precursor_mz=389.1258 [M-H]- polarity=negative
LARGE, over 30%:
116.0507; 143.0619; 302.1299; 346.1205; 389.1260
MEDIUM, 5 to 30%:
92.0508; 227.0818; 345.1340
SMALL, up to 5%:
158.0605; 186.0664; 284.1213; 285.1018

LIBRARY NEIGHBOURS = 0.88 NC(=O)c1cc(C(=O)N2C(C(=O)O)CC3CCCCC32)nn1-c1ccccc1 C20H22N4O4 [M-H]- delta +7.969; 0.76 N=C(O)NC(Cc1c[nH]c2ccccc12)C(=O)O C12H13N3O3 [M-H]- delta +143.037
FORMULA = C21H18N4O4
SMILES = NC(=O)c1cc(C(=O)N2Cc3ccccc3CC2C(=O)O)nn1-c1ccccc1
NAME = 2-(5-carbamoyl-1-phenyl-1H-pyrazole-3-carbonyl)-1,2,3,4-tetrahydroisoquinoline-3-carboxylic acid
INSTRUMENT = Bruker timsTOF Pro 2
COLLISION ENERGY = 20/40/60 eV combined
CCS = 193.5
